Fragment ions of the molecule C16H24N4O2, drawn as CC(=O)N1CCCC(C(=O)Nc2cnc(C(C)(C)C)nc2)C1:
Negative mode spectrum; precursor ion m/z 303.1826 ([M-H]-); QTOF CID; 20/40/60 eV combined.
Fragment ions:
productMz <- c(84.0453, 134.0725, 135.0798, 150.1034, 245.1403, 246.1478, 261.1719, 303.1823)
relInt <- c(0.03, 0.05, 0.05, 0.40, 0.08, 0.02, 1.00, 0.78)
